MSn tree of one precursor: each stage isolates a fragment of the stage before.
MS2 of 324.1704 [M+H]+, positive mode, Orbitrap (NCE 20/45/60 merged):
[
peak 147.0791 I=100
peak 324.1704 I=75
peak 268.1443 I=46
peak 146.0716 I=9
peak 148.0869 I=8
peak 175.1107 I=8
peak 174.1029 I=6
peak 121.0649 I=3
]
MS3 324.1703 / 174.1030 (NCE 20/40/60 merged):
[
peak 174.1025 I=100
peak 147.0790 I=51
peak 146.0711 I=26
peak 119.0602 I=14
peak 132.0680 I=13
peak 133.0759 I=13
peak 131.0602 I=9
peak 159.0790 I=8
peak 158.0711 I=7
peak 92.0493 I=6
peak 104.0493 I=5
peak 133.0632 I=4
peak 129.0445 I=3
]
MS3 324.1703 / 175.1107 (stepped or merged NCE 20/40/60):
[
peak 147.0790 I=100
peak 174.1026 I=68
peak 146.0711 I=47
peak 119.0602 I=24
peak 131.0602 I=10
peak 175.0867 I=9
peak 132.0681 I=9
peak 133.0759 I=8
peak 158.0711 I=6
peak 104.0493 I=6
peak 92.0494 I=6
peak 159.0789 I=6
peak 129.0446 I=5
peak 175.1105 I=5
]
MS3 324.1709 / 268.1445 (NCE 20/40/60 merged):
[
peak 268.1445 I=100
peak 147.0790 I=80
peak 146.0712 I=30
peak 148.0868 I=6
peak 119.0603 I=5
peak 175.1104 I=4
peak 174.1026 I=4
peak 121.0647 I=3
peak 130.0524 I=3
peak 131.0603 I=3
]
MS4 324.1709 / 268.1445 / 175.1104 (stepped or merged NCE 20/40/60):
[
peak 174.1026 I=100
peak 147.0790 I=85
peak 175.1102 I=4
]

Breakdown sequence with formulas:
C19H22N3O2+, minus C9H10O2 gives C10H12N3+
C19H22N3O2+, minus C3H4O gives C16H18N3O+, minus C6H5O gives C10H13N3+
{"formula": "C19H21N3O2", "smiles": "CCC(=O)N=c1n(C)c2ccccc2n1CCOc1ccccc1"}
